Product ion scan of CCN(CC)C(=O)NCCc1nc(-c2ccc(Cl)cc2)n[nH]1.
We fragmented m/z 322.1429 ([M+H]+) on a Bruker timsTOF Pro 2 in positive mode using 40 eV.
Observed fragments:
+++, > 30 %: m/z 206.049; 249.054
++, 5–30 %: m/z 72.044; 74.096; 100.076; 153.022
+, ≤ 5 %: m/z 138.011; 193.041
CCS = 176.9
